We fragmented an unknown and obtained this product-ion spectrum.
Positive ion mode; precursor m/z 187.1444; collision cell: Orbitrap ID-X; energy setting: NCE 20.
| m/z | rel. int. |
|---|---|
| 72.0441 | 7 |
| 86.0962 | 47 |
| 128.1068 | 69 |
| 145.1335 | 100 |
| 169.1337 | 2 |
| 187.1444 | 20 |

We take [M+H]+, so the intact neutral weighs 187.1444 - 1.0073 = 186.1371 Da.
Tolerance 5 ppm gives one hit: C9H18N2O2, mass error +1.6 ppm, RDBE 2.
Taking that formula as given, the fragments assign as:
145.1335 C7H17N2O+, loss of ketene (C2H2O)
128.1068 C7H14NO+, loss of C2H5NO
86.0962 C5H12N+, loss of C4H7NO2
72.0441 C3H6NO+, loss of C6H13NO
The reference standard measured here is N-(5-acetamidopentyl)acetamide, C9H18N2O2, CC(=O)NCCCCCNC(C)=O.
Assigned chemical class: Organic acids and derivatives > Carboxylic acids and derivatives > Carboxylic acid derivatives
